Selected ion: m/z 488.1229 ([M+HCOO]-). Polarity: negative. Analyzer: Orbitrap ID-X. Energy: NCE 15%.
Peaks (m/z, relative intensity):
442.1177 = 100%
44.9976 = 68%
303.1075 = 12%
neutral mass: 443.1250
formula: C21H22FN5OS2
smiles: c1ccc(N2CCN(c3cc(SCC(=O)NCc4cccs4)ncn3)CC2)c(F)c1
